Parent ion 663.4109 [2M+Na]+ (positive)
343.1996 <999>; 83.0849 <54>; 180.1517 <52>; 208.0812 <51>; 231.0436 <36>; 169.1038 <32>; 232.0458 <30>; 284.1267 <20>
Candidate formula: C18H28N2O3
Major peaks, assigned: 343.1996 C18H28N2NaO3+; 83.0849 C6H11+
What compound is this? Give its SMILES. Cc1cccc(C)c1CCNC(=O)N(C)CC1(O)CCOCC1
Which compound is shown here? 1-[2-(2,6-dimethylphenyl)ethyl]-3-[(4-hydroxyoxan-4-yl)methyl]-3-methylurea
Instrument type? Bruker timsTOF Pro 2
Which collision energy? stepped 20/40/60 eV
Collision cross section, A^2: 247.6
